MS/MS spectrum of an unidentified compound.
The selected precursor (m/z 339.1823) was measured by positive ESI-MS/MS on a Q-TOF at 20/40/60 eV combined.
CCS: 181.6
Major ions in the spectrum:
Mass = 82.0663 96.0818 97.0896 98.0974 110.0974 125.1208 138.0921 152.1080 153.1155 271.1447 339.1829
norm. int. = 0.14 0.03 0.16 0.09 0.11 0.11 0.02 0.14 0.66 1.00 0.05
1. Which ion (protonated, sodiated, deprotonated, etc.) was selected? [M+H]+
2. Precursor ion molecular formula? C19H23N4O2+
3. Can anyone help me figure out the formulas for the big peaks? 271.1447 C16H19N2O2+; 152.1080 C9H14NO+; 125.1208 C8H15N+; 110.0974 C7H12N+; 98.0974 C6H12N+; 97.0896 C6H11N+; 82.0663 C5H8N+
4. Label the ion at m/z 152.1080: C9H14NO+
5. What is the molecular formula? C19H22N4O2
6. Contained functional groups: amide; nitrile; benzene ring; piperidine; pyrazole
7. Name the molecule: 4-[(1-oxo-1-{2-[(1H-pyrazol-1-yl)methyl]piperidin-1-yl}propan-2-yl)oxy]benzonitrile
8. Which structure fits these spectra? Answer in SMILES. CC(Oc1ccc(C#N)cc1)C(=O)N1CCCCC1Cn1cccn1
